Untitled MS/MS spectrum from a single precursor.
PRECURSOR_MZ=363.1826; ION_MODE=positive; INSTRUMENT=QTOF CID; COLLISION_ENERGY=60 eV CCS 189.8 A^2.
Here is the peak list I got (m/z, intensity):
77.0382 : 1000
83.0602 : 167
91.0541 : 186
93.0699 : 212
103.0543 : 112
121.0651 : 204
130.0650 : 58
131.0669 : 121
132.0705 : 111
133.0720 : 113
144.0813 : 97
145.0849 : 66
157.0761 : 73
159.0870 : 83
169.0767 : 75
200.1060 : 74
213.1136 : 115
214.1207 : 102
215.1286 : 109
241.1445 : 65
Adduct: [M+H]+. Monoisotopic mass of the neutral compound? 362.1743. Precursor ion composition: C21H23N4O2+. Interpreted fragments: 215.1286 C12H15N4+, 213.1136 C12H13N4+, 144.0813 C10H10N+, 121.0651 C8H9O+, 103.0543 C8H7+, 93.0699 C7H9+, 91.0541 C7H7+, 77.0382 C6H5+. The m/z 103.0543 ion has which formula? C8H7+. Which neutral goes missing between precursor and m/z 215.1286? C9H8O2. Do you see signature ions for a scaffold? 77.0382 = phenyl. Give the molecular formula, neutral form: C21H22N4O2. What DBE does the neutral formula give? 13. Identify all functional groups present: amide; benzene ring. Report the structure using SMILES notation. Cc1ccc(NC(=O)C(C)Oc2ccccc2)c(-c2nc(C3CC3)n[nH]2)c1.
